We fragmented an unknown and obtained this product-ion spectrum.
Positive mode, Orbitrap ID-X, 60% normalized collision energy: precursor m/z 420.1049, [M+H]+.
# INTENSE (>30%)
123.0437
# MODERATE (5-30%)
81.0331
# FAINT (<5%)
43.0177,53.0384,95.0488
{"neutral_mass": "419.0973", "precursor_ion": "C19H22N3O4S2+", "fragments": "123.0437 C7H7O2+, 81.0331 C5H5O+, 53.0384 C4H5+", "formula": "C19H21N3O4S2", "rdbe": "11", "groups": "amide, sulfone, benzene ring, piperazine, furan, thiazole", "smiles": "Cc1cc(C(=O)N2CCN(c3nc4c(S(C)(=O)=O)cccc4s3)CC2)c(C)o1"}
